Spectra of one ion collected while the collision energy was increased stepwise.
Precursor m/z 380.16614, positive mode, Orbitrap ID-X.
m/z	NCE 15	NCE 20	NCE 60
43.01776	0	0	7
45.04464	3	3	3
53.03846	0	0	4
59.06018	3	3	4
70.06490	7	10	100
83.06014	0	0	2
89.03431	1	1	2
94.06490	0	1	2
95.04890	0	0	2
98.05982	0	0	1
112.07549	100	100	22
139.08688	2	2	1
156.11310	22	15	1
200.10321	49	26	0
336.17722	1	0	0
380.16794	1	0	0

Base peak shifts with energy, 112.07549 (C6H10NO+) first, then 70.06490 (C4H8N+) at the top of the ramp.
Adduct	[M+H]+
Fragments	200.10321 C8H14N3O3+; 156.11310 C7H14N3O+; 112.07549 C6H10NO+; 70.06490 C4H8N+
Formula	C14H25N3O9
Smiles	OC1C(O)C(O)C(O)C(OC2OC(C)C(N=C(N)C(=O)O)CC2N)C1O
Name	Kasuminl
